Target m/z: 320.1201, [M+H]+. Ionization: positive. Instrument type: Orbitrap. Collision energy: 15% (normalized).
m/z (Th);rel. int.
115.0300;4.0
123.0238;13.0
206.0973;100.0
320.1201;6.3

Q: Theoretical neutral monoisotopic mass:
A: 319.1132
Q: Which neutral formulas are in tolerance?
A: C16H15F2N3O2 (-1.3 ppm), C10H23ClFN3O3S (-1.4 ppm), C11H15F6N3O (+2.8 ppm), C11H13N9O3 (-4.1 ppm), C19H17N3S (-4.7 ppm); 29 CHNOPSFCl formulas within 5 ppm
Q: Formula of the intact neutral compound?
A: C16H15F2N3O2
Q: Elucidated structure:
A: O=C(c1ccccc1F)N1CCC(Oc2ncc(F)cn2)CC1
